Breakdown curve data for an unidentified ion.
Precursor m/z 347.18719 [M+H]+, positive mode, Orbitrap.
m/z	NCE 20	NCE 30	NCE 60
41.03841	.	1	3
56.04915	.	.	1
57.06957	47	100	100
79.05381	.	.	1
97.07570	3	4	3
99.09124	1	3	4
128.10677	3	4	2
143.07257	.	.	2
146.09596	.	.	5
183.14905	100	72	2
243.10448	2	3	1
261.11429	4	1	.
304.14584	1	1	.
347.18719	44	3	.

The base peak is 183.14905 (C10H19N2O+) when the collision energy is low and 57.06957 (C4H9+) when it is high.
What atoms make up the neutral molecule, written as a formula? C18H23FN4O2. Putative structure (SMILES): CC(C)(C)C(=O)N1CCN(Cc2noc(-c3ccc(F)cc3)n2)CC1.
